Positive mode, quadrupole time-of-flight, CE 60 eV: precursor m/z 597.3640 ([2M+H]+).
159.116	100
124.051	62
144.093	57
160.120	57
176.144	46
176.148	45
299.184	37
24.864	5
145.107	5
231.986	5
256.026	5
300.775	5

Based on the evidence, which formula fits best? C17H22N4O. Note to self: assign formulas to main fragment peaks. 159.116 C12H15+, 144.093 C11H12+, 124.051 C5H6N3O+. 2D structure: Cc1n[nH]c(CC(=O)N2CCCC2c2cccc(C)c2C)n1.
